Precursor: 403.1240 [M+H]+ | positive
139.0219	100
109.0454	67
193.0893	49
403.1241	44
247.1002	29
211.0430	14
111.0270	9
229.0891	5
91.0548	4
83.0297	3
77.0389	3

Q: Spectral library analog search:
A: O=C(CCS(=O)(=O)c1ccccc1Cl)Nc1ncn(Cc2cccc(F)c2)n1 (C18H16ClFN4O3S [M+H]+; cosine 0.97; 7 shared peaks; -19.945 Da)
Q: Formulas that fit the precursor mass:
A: C19H19FN4O3S (+1.3 ppm), C19H22N4O2S2 (-4.2 ppm), C17H16F2N8S (-4.8 ppm), C26H20ClFO (-4.8 ppm), C11H15F5N8O3 (-5.0 ppm); 179 CHNOPSFCl formulas within 10 ppm
Q: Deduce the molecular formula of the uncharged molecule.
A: C19H19FN4O3S
Q: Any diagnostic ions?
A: 109.0454 = fluorobenzyl, 91.0548 = benzyl/tropylium, 77.0389 = phenyl
Q: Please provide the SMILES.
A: Cc1ccc(S(=O)(=O)CCC(=O)Nc2ncn(Cc3cccc(F)c3)n2)cc1
Q: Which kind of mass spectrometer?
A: Bruker timsTOF Pro 2
Q: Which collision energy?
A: 20/40/60 eV combined
Q: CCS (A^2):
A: 200.1
